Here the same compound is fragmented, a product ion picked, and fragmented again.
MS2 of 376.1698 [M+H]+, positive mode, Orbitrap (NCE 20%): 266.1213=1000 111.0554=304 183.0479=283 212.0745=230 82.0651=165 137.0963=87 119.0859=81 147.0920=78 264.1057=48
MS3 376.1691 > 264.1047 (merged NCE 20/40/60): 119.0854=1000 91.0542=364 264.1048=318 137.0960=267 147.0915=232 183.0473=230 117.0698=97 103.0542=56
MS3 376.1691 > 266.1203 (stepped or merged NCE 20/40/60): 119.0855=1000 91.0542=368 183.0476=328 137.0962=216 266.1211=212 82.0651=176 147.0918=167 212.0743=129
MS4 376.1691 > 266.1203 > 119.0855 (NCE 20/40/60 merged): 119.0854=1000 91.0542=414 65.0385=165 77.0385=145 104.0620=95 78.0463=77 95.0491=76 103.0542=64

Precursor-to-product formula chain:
C19H26N3O3S+ -(C5H8N2O)-> C14H18NO2S+
C19H26N3O3S+ -(C5H6N2O)-> C14H20NO2S+ -(C5H9NO2S)-> C9H11+
1. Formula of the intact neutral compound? C19H25N3O3S
2. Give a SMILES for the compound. Cc1cnc(OC2CCN(S(=O)(=O)c3c(C)cc(C)cc3C)CC2)nc1
